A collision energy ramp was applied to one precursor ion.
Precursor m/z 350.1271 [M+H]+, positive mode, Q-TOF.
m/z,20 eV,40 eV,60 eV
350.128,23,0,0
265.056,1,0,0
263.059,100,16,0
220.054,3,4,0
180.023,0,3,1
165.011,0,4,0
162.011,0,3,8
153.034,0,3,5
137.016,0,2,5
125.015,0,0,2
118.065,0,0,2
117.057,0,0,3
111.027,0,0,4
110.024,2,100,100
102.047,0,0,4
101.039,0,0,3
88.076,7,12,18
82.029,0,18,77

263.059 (C13H12ClN2O2+) is most intense at low collision energy but is overtaken by 110.024 (C5H4NO2+) at high collision energy.
Formula	C17H20ClN3O3
Smiles	o1nc(C)cc1C(=O)NCC(c1cccc(Cl)c1)N1CCOCC1
Name	N-[2-(3-chlorophenyl)-2-(morpholin-4-yl)ethyl]-3-methyl-1,2-oxazole-5-carboxamide
